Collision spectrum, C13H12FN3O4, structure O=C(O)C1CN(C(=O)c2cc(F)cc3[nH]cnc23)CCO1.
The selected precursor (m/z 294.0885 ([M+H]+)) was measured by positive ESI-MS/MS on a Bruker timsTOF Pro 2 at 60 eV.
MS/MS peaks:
(81.0129, 7),(108.0246, 57),(135.0356, 100) = C7H4FN2+,(163.0300, 17) = C8H4FN2O+,(163.0415, 12)
CCS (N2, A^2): 161.3
